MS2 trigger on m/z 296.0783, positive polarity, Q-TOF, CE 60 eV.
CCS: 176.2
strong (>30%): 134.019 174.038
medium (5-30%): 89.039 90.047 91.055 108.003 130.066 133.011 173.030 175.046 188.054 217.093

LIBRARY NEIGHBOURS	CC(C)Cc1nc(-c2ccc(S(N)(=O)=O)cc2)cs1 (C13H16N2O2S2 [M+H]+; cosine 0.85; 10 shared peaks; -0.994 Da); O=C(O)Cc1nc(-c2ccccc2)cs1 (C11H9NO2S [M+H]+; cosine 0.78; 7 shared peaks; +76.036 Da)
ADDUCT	[M+H]+
FORMULA	C14H17NO2S2
FRAGMENTS	217.093 C13H15NS+; 188.054 C11H10NS+; 175.046 C10H9NS+; 174.038 C10H8NS+; 173.030 C10H7NS+; 108.003 C6H4S+
RDBE	7
SMILES	c1(CCCC)nc(-c2ccc(S(C)(=O)=O)cc2)cs1
